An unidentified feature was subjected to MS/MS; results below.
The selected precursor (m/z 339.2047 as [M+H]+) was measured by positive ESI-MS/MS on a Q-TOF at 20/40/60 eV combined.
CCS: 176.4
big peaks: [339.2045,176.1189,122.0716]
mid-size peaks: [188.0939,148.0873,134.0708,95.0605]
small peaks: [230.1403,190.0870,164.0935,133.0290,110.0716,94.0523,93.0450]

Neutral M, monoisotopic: 338.1967. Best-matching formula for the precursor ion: C17H23N8+. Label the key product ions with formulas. 188.0939 C9H10N5+, 176.1189 C10H14N3+, 164.0935 C7H10N5+, 148.0873 C8H10N3+, 134.0708 C7H8N3+, 122.0716 C6H8N3+, 95.0605 C5H7N2+, 93.0450 C5H5N2+. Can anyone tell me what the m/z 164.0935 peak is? C7H10N5+. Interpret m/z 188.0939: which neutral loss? C8H13N3. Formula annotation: C17H22N8. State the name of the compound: N-methyl-N-{1-methyl-1H-pyrazolo[3,4-d]pyrimidin-4-yl}-1-(6-methylpyridazin-3-yl)piperidin-3-amine. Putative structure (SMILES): Cc1ccc(N2CCCC(N(C)c3ncnc4c3cnn4C)C2)nn1.
